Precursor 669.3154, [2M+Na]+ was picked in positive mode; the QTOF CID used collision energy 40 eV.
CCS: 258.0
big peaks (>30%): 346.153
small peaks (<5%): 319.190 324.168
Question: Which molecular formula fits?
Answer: C19H21N3O2
Question: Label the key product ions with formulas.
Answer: 346.153 C19H21N3NaO2+
Question: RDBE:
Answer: 11
